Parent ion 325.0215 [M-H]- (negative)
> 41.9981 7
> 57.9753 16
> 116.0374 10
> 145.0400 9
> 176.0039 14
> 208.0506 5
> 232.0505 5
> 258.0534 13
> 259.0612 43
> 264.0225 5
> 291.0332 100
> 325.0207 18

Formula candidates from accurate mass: C12H8F2N4O3S (+0.8 ppm), C15H10N4OS2 (-2.5 ppm), C7H9ClF2N8OS (+3.4 ppm), C15H13ClFO3P (+4.0 ppm), C15H7FN4O2S (+4.3 ppm); 57 CHNOPSFCl formulas within 5 ppm. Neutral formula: C15H10N4OS2. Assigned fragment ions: 176.0039 C8H4N2OS-, 145.0400 C8H5N2O-, 116.0374 C7H4N2-. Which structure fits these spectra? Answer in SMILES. O=c1nc(SCc2cccc3nsnc23)[nH]c2ccccc12. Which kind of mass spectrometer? Orbitrap ID-X, MSn scans merged into one pseudo-MS2. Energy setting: NCE 20/30/40/60 merged.
